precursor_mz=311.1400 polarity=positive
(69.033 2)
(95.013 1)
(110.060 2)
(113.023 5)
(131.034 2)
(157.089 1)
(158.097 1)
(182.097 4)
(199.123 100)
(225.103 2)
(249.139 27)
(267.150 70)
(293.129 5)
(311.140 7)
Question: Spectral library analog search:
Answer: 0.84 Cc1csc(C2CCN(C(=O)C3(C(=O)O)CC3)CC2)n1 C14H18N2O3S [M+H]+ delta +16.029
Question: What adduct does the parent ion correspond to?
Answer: [M+H]+
Question: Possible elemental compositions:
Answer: C15H19FN2O4 (-0.5 ppm), C17H23ClO3 (-2.7 ppm), C18H18N2O3 (+3.2 ppm), C16H20F2N2S (+3.9 ppm); 19 CHNOPSFCl formulas within 5 ppm
Question: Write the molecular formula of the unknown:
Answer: C18H18N2O3
Question: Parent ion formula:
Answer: C18H19N2O3+
Question: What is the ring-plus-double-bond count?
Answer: 11
Question: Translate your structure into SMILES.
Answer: Cc1ccc(Cc2ccccn2)cc1NC(=O)C1(C(=O)O)CC1
Question: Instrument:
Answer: Orbitrap ID-X
Question: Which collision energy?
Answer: 30% (normalized)
